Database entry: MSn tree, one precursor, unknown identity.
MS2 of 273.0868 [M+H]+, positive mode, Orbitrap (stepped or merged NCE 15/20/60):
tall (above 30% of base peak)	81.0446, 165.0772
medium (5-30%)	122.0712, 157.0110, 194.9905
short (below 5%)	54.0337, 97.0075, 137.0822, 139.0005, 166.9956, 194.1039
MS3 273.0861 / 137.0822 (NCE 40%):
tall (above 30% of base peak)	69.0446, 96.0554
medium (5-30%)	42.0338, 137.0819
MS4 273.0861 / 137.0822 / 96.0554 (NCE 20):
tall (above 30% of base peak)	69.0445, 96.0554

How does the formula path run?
C9H14ClN6O2+, minus C3H5ClN2O2 gives C6H9N4+, minus C2H3N gives C4H6N3+
1. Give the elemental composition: C9H13ClN6O2
2. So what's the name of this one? Nimustine
3. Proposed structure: Cc1ncc(CNC(=O)N(CCCl)N=O)c(N)n1
